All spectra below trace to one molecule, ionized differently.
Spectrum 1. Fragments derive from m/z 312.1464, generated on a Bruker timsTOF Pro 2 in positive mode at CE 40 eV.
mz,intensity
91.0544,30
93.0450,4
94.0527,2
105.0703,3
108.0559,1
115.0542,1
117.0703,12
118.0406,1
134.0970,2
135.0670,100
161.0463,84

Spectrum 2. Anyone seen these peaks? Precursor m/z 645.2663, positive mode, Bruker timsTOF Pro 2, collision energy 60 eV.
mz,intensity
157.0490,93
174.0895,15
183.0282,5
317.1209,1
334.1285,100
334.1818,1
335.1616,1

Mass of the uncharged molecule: 311.1391 from 312.1464 as [M+H]+, 311.1385 from 645.2663 as [2M+Na]+.
FORMULA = C16H17N5O2
FRAGMENTS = from the [M+H]+ precursor, 161.0463 C7H5N4O+; 135.0670 C6H7N4+; 117.0703 C9H9+; 91.0544 C7H7+
NAME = 1-[(2S)-1-hydroxy-3-phenylpropan-2-yl]-3-{[1,2,4]triazolo[1,5-a]pyridin-2-yl}urea
SMILES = O=C(Nc1nc2ccccn2n1)NC(CO)Cc1ccccc1
